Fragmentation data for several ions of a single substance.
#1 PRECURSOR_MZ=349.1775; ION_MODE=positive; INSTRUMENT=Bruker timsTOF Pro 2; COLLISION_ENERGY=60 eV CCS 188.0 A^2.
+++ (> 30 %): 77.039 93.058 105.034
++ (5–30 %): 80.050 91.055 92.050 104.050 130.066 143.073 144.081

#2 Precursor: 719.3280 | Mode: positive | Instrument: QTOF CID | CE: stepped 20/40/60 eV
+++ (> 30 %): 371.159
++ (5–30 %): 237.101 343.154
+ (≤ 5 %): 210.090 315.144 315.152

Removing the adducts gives 348.1702 from 349.1775 as [M+H]+; 348.1694 from 719.3280 as [2M+Na]+.
Q: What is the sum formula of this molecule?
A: C19H20N6O
Q: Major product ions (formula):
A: from the [M+H]+ precursor, 105.034 C7H5O+, 93.058 C6H7N+, 92.050 C6H6N+, 80.050 C5H6N+, 77.039 C6H5+
Q: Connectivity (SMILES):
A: c1cc(Cn2nnc(C3(NC(=O)c4ccccc4)CCCC3)n2)ccn1
